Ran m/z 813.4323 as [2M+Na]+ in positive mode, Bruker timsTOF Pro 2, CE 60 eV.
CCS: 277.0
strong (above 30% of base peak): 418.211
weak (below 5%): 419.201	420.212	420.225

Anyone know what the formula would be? C23H29N3O3. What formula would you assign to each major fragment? 418.211 C23H29N3NaO3+.
